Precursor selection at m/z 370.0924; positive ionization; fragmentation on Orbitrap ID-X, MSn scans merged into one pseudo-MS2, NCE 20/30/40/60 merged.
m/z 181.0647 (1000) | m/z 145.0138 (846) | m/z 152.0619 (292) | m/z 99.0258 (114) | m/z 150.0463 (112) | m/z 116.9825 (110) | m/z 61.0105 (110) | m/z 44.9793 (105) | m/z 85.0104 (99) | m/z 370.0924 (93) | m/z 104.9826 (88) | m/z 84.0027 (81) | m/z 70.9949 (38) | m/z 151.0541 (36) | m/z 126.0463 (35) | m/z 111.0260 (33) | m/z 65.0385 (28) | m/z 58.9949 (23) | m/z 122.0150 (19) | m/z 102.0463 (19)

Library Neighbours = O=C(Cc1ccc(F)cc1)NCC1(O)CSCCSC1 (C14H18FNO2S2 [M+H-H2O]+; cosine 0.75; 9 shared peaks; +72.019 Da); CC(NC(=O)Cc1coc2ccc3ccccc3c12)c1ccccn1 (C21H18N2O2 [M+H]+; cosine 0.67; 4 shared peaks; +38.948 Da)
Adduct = [M+H-H2O]+
Formula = C20H21NO3S2
Fragments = 181.0647 C13H9O+; 152.0619 C12H8+; 150.0463 C12H6+; 145.0138 C6H9S2+; 116.9825 C4H5S2+; 99.0258 C5H7S+; 61.0105 C2H5S+; 44.9793 CHS+
Rdbe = 11
Smiles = O=C(NCC1(O)CSCCSC1)C1c2ccccc2Oc2ccccc21
